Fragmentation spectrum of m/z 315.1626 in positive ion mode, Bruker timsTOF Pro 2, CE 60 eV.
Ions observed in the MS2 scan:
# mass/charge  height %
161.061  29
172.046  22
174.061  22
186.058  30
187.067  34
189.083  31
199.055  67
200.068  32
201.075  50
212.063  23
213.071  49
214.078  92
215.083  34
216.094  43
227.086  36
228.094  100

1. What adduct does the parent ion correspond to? [M+H]+
2. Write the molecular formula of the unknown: C17H19FN4O
3. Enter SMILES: Cc1cc(F)cc2c(N(C)CC(=O)NC(C)C)c(C#N)cnc12
4. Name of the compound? 2-[(3-cyano-6-fluoro-8-methylquinolin-4-yl)(methyl)amino]-N-(propan-2-yl)acetamide
